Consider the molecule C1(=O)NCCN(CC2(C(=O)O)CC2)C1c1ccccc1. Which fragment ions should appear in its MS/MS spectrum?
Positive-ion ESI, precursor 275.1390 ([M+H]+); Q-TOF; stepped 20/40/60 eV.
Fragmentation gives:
m/z 83.050 intensidad 0.06
m/z 91.055 intensidad 0.16
m/z 106.066 intensidad 0.05
m/z 110.061 intensidad 0.04
m/z 118.066 intensidad 0.04
m/z 124.074 intensidad 0.04
m/z 139.088 intensidad 0.03
m/z 142.087 intensidad 0.03
m/z 161.108 intensidad 0.04
m/z 186.092 intensidad 0.06
m/z 189.103 intensidad 0.06
m/z 204.103 intensidad 0.23
m/z 229.134 intensidad 0.03
m/z 239.119 intensidad 0.03
m/z 247.145 intensidad 1.00
m/z 275.139 intensidad 0.29
Ion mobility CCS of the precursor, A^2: 162.1
